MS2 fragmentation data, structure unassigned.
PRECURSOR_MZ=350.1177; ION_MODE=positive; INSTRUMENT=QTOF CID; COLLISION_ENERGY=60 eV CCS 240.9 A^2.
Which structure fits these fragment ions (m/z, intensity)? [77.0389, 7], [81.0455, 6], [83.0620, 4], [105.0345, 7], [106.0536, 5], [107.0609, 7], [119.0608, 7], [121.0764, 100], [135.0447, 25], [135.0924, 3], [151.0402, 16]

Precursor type [M+H]+; M(neutral) = 350.1177 - 1.0073 = 349.1104 Da.
Of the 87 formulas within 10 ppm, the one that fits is C16H19N3O4S (+2.3 ppm, RDBE 9).
Fragments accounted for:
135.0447 C8H7O2+, loss of C8H13N3O2S
121.0764 C7H9N2+, loss of C9H11NO4S
119.0608 C7H7N2+, loss of C9H13NO4S
107.0609 C6H7N2+, loss of C10H13NO4S
105.0345 C7H5O+, loss of C9H15N3O3S
81.0455 C4H5N2+, loss of C12H15NO4S
77.0389 C6H5+, loss of C10H15N3O4S; phenyl
Likely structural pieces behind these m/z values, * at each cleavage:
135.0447 *c1cc2c(cc1C)OCO2
121.0764 *C1CCn2ccnc2C1
119.0608 *C1CCn2ccnc2C1
107.0609 *CCn1ccnc1C*
Confirmed: Cc1cc2c(cc1S(=O)(=O)NCC1CCn3ccnc3C1)OCO2 (C16H19N3O4S).
Stereochemistry: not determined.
